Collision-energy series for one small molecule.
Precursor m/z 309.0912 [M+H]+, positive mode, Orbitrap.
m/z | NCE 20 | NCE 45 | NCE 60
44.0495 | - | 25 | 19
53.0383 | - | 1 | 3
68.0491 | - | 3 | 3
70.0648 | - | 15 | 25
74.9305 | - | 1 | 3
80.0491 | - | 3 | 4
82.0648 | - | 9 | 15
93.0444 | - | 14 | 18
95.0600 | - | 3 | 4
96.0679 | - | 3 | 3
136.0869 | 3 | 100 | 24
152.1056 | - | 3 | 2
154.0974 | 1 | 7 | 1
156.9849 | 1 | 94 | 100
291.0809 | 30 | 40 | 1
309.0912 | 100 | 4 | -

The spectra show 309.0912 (C14H15ClFN4O+) as the strongest signal at low energy, with 156.9849 (C7H3ClFO+) taking its place at high energy.
Provide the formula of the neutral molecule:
C14H14ClFN4O
Translate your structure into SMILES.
CN(C)c1ccnc(CNC(=O)c2c(F)cccc2Cl)n1
